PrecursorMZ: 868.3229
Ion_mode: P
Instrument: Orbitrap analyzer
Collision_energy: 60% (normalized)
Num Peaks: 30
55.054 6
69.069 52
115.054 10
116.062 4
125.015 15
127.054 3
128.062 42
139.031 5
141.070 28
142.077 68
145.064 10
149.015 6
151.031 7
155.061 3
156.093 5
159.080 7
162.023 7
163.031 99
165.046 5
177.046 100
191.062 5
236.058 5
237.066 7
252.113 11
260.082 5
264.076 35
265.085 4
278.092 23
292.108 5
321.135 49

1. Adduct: [M+H]+
2. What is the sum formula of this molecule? C45H50ClN7O7S
3. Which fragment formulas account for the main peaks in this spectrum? 125.015 C7H6Cl+; 69.069 C5H9+; 55.054 C4H7+
4. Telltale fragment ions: 125.015 = chlorobenzyl; 69.069 = prenyl cation
5. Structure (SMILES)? CC1(C)CCC(CN2CCN(c3ccc(C(=O)NS(=O)(=O)c4ccc(NCC5CCOCC5)c([N+](=O)[O-])c4)c(Oc4cnc5[nH]ccc5c4)c3)CC2)=C(c2ccc(Cl)cc2)C1
6. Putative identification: Venetoclax
